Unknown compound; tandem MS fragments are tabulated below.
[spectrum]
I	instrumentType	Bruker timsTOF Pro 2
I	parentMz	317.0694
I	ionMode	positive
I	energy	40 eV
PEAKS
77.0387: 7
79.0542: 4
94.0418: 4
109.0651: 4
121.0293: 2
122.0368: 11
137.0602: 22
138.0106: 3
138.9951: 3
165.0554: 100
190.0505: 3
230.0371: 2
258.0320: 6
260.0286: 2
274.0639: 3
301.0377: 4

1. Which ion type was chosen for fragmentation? [M+H]+
2. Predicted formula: C16H13ClN2O3
3. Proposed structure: COc1ccc(-c2nnc(-c3ccc(Cl)cc3)o2)cc1OC
4. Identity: 2-(4-chlorophenyl)-5-(3,4-dimethoxyphenyl)-1,3,4-oxadiazole
